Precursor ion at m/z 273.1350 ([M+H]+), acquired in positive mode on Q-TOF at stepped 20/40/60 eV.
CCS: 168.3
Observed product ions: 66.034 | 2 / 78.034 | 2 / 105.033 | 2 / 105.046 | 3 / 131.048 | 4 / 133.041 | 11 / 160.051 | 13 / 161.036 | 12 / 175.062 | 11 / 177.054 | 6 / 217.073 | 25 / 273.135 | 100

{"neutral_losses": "C4H8 (butene) to 217.073", "formula": "C14H16N4O2", "smiles": "Cc1noc2ncc(-c3nnc(CC(C)(C)C)o3)cc12"}
